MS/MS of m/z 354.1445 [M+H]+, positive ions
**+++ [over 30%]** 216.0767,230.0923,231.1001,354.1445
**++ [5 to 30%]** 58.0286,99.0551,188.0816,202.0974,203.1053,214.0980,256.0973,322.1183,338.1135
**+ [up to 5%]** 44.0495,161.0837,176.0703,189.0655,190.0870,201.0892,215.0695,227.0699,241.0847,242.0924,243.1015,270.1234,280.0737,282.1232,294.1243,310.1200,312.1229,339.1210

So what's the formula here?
C19H19N3O4
Note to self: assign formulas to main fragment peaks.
322.1183 C18H16N3O3+; 230.0923 C12H12N3O2+; 216.0767 C11H10N3O2+
Neutral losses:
CH4O (methanol) to 322.1183
Structure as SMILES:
COc1cccc(Oc2c(C)nc(N)nc2-c2ccc(OC)cc2O)c1
Instrument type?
Orbitrap ID-X
Collision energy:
NCE 45%
